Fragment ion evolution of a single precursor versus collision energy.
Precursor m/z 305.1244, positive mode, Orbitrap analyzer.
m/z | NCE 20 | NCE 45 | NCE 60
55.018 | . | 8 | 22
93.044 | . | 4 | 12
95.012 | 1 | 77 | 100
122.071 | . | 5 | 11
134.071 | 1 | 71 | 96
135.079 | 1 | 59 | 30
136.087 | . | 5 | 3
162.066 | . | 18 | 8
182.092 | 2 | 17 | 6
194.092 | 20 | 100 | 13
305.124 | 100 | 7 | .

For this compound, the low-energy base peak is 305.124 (C14H17N4O4+) and the high-energy base peak is 95.012 (C5H3O2+).
ADDUCT: [M+H]+
FORMULA: C14H16N4O4
SMILES: C1(C(=O)OC)CCc2nnc(CNC(=O)c3ccco3)n2C1
